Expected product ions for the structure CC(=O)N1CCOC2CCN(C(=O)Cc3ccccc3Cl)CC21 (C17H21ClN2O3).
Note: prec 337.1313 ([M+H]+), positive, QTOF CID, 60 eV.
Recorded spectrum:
strong (>30%): 125.016 [C7H6Cl+]
medium (5-30%): 143.118 [C7H15N2O+] 114.092 [C6H12NO+] 99.000 89.039 [C7H5+] 86.060 [C4H8NO+] 84.081 [C5H10N+] 82.066 [C5H8N+]
weak (<5%): 126.092 [C7H12NO+] 112.075 [C6H10NO+] 100.076 [C5H10NO+] 80.050 [C5H6N+] 70.065 [C4H8N+]
